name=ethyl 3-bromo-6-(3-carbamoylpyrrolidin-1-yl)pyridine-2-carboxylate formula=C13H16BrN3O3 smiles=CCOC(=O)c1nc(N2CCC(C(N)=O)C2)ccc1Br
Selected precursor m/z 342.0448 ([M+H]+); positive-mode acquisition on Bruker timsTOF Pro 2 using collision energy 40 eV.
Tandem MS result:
{[144.068, 52][C9H8N2+] [145.076, 65][C9H9N2+] [189.090, 63] [211.982, 54][C7H7BrN3+] [222.987, 97][C9H8BrN2+] [225.000, 73] [240.013, 66][C9H11BrN3+] [268.009, 100][C10H11BrN3O+]}
